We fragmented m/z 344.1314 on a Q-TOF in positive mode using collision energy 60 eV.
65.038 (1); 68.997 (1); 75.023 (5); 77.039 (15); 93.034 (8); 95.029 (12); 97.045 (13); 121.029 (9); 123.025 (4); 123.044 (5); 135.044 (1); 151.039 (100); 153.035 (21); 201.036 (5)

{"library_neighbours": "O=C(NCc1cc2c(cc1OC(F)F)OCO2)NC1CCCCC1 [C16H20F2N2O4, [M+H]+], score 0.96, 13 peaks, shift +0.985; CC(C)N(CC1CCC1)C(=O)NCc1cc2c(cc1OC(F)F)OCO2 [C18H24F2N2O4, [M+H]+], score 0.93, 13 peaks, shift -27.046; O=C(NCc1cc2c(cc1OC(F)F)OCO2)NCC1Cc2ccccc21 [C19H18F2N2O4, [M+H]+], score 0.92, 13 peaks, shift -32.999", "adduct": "[M+H]+", "neutral_mass": "343.1231", "formula": "C16H19F2NO5", "precursor_ion": "C16H20F2NO5+", "diagnostic_ions": "77.039 = phenyl", "groups": "carboxylic acid, tertiary amine, benzene ring, piperidine", "smiles": "CC1CC(C(=O)O)CN(Cc2cc3c(cc2OC(F)F)OCO3)C1"}
